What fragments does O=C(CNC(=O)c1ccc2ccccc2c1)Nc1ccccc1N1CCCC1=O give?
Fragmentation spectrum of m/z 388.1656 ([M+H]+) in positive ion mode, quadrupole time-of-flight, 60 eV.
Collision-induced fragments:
strong (>30%): 127.055 155.050 159.092
medium (5-30%): 177.102
weak (<5%): 69.034 109.077 121.077 132.082 142.066
CCS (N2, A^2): 195.8
